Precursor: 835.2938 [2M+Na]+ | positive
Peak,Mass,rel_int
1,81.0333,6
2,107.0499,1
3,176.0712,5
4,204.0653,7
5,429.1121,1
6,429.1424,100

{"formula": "C23H22N2O5", "fragments": "429.1424 C23H22N2NaO5+; 204.0653 C11H10NO3+; 81.0333 C5H5O+", "smiles": "c1coc(CN(Cc2ccc(O)cc2)C(=O)CN2C(=O)C(C)Oc3ccccc32)c1", "instrument": "Bruker timsTOF Pro 2", "collision_energy": "60 eV", "ccs": "281.5"}
